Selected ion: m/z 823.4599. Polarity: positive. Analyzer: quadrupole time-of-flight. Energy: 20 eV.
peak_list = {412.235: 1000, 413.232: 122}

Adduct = [2M+H]+
Formula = C22H29N5O3
Fragments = 412.235 C22H30N5O3+
